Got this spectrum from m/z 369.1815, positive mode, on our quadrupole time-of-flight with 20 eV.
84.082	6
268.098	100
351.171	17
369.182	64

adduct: [M+H]+
candidate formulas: C21H24N2O4 (+1.7 ppm), C17H28F3O3P (+3.8 ppm), C13H26ClF5N4 (-6.5 ppm); 70 CHNOPSFCl formulas within 10 ppm
formula: C21H24N2O4
fragments: 351.171 C21H23N2O3+, 268.098 C16H14NO3+, 84.082 C5H10N+
smiles: Cc1cccc(OCC(=O)Nc2cccc(C(=O)N3CCCC(O)C3)c2)c1
